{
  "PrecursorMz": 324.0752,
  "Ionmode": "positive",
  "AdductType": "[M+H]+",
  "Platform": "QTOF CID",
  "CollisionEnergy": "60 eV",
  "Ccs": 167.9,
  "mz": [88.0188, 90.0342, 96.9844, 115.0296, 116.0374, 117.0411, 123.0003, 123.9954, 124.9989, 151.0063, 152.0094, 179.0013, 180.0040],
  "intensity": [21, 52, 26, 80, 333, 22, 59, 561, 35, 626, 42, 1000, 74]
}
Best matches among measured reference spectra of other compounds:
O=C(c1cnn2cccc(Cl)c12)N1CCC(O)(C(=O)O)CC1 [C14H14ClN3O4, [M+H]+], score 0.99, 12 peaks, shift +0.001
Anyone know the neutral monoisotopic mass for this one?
323.0673
Formulas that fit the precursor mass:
C14H14ClN3O4 (+2.0 ppm), C10H12F3N5O2S (+4.8 ppm), C15H15ClFN3S (+6.2 ppm); 78 CHNOPSFCl formulas within 10 ppm
Which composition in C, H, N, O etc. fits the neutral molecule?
C14H14ClN3O4
Top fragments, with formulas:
179.0013 C8H4ClN2O+, 151.0063 C7H4ClN2+, 116.0374 C7H4N2+
Identity:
rac-(2R,6R)-4-{4-chloropyrazolo[1,5-a]pyridine-3-carbonyl}-6-methylmorpholine-2-carboxylic acid
In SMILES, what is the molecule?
CC1CN(C(=O)c2cnn3cccc(Cl)c23)CC(C(=O)O)O1
